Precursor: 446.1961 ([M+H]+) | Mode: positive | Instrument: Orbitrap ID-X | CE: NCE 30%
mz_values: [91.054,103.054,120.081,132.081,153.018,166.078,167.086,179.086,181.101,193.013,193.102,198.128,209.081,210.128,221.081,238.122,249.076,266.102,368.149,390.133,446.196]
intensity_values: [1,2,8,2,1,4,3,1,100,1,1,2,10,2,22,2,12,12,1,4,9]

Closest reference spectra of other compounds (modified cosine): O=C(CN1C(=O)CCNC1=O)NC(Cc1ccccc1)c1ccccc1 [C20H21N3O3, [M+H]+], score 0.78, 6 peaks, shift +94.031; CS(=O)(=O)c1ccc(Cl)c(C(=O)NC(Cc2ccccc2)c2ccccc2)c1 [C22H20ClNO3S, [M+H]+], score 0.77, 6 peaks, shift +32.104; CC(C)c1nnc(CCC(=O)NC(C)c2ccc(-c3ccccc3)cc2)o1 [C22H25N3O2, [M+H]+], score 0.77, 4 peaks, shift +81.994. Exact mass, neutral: 445.1889. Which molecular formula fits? C27H27NO5. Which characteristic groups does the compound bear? amide, ketone, phenol, benzene ring. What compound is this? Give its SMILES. CC1(C)CC(=O)c2c(O)cc(OCC(=O)NCC(c3ccccc3)c3ccccc3)cc2O1.
